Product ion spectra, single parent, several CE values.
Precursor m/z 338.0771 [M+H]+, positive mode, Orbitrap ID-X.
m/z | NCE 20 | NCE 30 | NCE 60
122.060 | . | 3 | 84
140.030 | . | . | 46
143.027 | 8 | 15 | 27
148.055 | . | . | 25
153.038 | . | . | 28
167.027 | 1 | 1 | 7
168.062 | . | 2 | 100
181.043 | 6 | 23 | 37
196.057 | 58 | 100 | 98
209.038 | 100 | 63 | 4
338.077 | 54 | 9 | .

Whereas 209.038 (C9H9N2O2S+) is the most intense fragment under gentle conditions, 168.062 (C9H8F2N+) prevails under harsh ones.
fragments: 209.038 C9H9N2O2S+, 196.057 C10H8F2NO+, 181.043 C8H9N2OS+, 168.062 C9H8F2N+, 148.055 C9H7FN+, 143.027 C5H7N2OS+, 140.030 C7H4F2N+
formula: C15H13F2N3O2S
smiles: Cc1cc(=O)n2c(n1)SCC2CC(=O)Nc1ccc(F)c(F)c1
